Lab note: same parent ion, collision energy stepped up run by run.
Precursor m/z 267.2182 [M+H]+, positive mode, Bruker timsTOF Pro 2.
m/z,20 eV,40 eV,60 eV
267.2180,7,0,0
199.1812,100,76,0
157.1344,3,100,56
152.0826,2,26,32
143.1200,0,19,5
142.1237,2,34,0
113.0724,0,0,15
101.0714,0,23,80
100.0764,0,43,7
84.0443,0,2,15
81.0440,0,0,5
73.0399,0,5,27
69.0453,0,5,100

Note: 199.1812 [C11H23N2O+] is the top peak at low CE, replaced by 69.0453 [C3H5N2+] once the energy is high.
Formula: C14H26N4O
Smiles: CC(C)CN(C(=O)NCCCn1ccnc1)C(C)C
